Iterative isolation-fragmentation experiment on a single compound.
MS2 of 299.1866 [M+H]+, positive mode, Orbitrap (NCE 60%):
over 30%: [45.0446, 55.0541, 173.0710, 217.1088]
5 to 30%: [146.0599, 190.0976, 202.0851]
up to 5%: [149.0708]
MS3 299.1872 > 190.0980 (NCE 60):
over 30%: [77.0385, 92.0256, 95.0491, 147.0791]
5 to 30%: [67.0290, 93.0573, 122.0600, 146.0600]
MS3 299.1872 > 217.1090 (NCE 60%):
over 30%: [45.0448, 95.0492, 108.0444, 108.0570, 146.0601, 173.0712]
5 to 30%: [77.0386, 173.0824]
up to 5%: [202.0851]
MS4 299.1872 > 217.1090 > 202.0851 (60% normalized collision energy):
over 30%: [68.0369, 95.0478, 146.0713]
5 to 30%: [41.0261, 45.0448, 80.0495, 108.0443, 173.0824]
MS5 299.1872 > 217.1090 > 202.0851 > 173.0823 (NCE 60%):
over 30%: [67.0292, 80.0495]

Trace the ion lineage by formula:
C17H23N4O+ -(C6H10)-> C11H13N4O+ -(CH3)-> C10H10N4O+ -(CHO)-> C9H9N4+
1. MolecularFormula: C17H22N4O
2. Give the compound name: VUT-MK142
3. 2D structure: c1(OC)ccc(Nc2cc(NC3CCCCC3)ncn2)cc1
